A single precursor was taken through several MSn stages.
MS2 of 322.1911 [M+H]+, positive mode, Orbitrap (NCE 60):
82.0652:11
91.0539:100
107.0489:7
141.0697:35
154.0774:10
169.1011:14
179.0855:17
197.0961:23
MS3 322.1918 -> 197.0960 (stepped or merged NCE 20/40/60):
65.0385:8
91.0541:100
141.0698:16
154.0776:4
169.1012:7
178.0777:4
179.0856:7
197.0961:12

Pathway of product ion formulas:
C20H24N3O+ -(C6H11N3)-> C14H13O+
Formula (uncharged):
C20H23N3O
Structure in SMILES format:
C(CNCc1cccc(OCc2ccccc2)c1)Cn1ccnc1
